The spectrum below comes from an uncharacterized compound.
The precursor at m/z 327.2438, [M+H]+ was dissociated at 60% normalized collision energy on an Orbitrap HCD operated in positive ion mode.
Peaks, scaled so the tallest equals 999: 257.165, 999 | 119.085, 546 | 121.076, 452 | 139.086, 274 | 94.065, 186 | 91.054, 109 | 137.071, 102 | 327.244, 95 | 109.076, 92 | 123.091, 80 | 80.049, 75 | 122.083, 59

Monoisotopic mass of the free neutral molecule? 326.2358
Molecular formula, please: C21H30N2O
Anyone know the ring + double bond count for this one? 8
Superclass/class: Ethers
What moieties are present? benzene ring, pyridine
Tentative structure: c1(Oc2c(C)cc(C)cc2C)nc(C)cc(NC(CC)CC)c1C
